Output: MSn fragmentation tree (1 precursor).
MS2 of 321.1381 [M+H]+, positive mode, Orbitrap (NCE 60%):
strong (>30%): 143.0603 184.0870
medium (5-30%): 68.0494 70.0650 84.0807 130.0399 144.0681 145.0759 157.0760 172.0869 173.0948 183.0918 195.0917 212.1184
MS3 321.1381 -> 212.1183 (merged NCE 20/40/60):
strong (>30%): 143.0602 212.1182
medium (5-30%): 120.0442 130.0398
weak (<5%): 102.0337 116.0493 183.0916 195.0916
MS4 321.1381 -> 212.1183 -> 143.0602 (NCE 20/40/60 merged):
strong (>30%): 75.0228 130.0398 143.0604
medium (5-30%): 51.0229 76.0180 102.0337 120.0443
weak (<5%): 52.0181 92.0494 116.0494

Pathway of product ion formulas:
C15H21N4O2S+ -(C2H7NO2S)-> C13H14N3+ -(C4H7N)-> C9H7N2+
FORMULA: C15H20N4O2S
SMILES: Cc1nc2ccccc2nc1N1CCC(N(C)S(C)(=O)=O)C1
